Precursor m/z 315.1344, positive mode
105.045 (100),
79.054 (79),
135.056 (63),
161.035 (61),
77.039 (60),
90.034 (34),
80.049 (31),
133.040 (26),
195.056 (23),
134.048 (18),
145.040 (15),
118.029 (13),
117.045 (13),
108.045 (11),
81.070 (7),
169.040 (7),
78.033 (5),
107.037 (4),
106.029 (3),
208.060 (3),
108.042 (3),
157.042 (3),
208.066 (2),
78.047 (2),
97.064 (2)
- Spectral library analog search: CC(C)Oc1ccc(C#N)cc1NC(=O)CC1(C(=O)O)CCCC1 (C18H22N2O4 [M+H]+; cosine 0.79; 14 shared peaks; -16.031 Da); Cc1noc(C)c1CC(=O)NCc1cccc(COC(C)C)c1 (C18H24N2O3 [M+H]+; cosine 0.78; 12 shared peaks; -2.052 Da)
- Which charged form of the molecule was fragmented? [M+H]+
- Candidate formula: C17H18N2O4
- Annotate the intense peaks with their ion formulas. 135.056 C7H7N2O+, 105.045 C6H5N2+, 79.054 C6H7+
- functional_groups: carboxylic acid, amide, nitrile, benzene ring
- State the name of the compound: 6-[(5-cyano-2-ethoxyphenyl)carbamoyl]cyclohex-3-ene-1-carboxylic acid
- Assigned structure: CCOc1ccc(C#N)cc1NC(=O)C1CC=CCC1C(=O)O
- Which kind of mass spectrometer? Bruker timsTOF Pro 2
- Energy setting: 60 eV
- Collision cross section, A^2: 177.0
